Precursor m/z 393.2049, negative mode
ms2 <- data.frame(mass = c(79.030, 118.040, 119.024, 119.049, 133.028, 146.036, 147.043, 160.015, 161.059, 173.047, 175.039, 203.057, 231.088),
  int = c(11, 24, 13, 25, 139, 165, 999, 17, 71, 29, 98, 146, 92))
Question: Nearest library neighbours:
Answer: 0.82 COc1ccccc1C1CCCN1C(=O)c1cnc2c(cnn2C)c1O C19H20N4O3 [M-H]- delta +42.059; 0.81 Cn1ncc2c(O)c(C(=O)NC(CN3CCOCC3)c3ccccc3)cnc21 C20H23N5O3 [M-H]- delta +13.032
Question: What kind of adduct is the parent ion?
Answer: [M-H]-
Question: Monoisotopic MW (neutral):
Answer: 394.2117
Question: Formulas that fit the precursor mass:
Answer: C21H26N6O2 (+1.1 ppm), C13H30N8O4S (+2.8 ppm), C20H36ClFO2S (+3.3 ppm); 65 CHNOPSFCl formulas within 10 ppm
Question: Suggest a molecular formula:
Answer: C21H26N6O2
Question: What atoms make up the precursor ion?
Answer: C21H25N6O2-
Question: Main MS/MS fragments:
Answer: 231.088 C11H11N4O2-; 203.057 C9H7N4O2-; 146.036 C7H4N3O-
Question: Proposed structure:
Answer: C1CN(c2ccccc2)CCN1C(C)CNC(=O)c1cnc2c(cnn2C)c1O
Question: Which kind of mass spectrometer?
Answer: Bruker timsTOF Pro 2
Question: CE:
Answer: 60 eV
Question: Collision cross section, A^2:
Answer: 216.8
